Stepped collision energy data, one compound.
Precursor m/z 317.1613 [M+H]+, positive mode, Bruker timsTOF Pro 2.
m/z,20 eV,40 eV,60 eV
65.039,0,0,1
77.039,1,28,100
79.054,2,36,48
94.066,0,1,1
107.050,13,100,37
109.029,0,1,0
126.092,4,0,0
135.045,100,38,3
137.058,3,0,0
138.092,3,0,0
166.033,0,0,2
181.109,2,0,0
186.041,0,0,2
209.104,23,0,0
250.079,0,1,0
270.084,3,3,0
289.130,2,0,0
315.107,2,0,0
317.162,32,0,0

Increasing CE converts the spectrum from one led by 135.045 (C8H7O2+) to one led by 77.039 (C6H5+).
Question: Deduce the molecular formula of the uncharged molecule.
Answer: C16H20N4O3
Question: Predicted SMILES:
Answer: COC1CN(C(=O)c2ccoc2C2CC2)CC1c1cn(C)nn1
